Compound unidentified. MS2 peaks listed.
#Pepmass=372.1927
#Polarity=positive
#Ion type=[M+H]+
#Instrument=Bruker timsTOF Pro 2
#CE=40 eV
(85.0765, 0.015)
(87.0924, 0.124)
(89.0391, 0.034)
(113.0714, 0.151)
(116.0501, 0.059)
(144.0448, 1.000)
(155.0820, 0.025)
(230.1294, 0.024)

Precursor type [M+H]+; M(neutral) = 372.1927 - 1.0073 = 371.1854 Da.
57 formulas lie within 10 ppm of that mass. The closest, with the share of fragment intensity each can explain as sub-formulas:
C13H25N9O2S +0.6 ppm, 100%
C20H25N3O4 +2.5 ppm, 100%
C18H22FN7O -4.2 ppm, 98%
C14H26N7O3P +5.3 ppm, 100%
Parsimony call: C20H25N3O4 (+2.5 ppm, RDBE 10) beats C13H25N9O2S, which covers the fragments equally but needs more heteroatom kinds.
Here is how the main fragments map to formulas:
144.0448 C9H6NO+, loss of C11H20N2O3
116.0501 C8H6N+, loss of C12H20N2O4
113.0714 C5H9N2O+, loss of C15H17NO3
87.0924 C4H11N2+, loss of C16H15NO4
Fragment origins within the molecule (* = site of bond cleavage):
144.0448 *C(=O)c1cc2ccccc2[nH]1
116.0501 *c1cc2ccccc2[nH]1
87.0924 *N1CCN(*)CC1
Note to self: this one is CC(C)(C)C(C(=O)O)C(=O)N1CCN(C(=O)c2cc3ccccc3[nH]2)CC1, C20H25N3O4.
